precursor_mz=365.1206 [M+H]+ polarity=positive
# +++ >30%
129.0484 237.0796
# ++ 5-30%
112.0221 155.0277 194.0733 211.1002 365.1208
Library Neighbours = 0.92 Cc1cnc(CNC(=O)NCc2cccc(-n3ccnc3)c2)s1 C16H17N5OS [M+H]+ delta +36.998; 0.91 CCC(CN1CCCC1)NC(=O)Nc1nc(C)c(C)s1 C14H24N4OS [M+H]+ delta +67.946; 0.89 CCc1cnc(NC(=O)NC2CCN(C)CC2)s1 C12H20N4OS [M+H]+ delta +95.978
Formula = C17H21ClN4OS
Fragments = 237.0796 C12H14ClN2O+; 129.0484 C5H9N2S+; 112.0221 C5H6NS+
Name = 1-[1-(2-chlorophenyl)piperidin-3-yl]-3-[(5-methyl-1,3-thiazol-2-yl)methyl]urea
Smiles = Cc1cnc(CNC(=O)NC2CCCN(c3ccccc3Cl)C2)s1
Instrument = Bruker timsTOF Pro 2
Collision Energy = 20 eV
Ccs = 184.7
